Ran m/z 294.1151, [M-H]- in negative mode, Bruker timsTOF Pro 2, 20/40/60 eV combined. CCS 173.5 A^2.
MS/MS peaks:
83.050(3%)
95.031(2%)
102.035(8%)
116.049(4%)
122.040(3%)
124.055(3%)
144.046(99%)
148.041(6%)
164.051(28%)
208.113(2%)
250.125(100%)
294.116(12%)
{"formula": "C15H18FNO4", "smiles": "C1(OCC(=O)Nc2ccc(CC(=O)O)c(F)c2)CCCC1"}
